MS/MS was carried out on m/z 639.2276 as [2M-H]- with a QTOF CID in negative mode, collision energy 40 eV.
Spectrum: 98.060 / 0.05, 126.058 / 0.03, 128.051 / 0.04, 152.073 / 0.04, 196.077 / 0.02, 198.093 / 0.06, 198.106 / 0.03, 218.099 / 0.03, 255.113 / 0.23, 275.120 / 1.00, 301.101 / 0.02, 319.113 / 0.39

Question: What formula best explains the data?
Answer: C16H17FN2O4
Question: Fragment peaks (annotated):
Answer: 275.120 C15H16FN2O2-, 255.113 C15H15N2O2-, 98.060 C5H8NO-
Question: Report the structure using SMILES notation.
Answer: CN(C(=O)C1(C(=O)O)CC1)C1CCN(c2ccccc2F)C1=O
